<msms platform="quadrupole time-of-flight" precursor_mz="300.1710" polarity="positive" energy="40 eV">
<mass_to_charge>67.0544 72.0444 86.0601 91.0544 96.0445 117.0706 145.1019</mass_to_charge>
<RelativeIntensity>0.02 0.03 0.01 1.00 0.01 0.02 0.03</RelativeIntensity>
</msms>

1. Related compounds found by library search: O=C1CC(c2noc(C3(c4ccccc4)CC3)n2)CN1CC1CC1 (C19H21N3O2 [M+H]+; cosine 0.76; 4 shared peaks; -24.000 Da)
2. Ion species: [M+H]+
3. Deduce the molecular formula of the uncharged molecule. C17H21N3O2
4. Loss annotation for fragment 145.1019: C6H9N3O2
5. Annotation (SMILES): C1CC(C(NC(=O)Nc2c(C)noc2C)c2ccccc2)C1
6. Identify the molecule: 1-[cyclobutyl(phenyl)methyl]-3-(3,5-dimethyl-1,2-oxazol-4-yl)urea
